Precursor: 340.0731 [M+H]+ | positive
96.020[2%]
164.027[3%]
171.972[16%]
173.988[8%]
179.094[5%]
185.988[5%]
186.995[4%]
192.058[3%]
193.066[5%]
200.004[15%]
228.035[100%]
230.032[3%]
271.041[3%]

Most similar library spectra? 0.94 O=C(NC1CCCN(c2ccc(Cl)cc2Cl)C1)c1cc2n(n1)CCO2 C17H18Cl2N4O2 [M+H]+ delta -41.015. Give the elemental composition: C14H15Cl2N5O. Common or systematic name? N-[1-(2,4-dichlorophenyl)piperidin-3-yl]-1H-1,2,4-triazole-3-carboxamide. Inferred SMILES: O=C(NC1CCCN(c2ccc(Cl)cc2Cl)C1)c1nc[nH]n1. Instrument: Bruker timsTOF Pro 2. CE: 40 eV. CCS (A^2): 174.9.
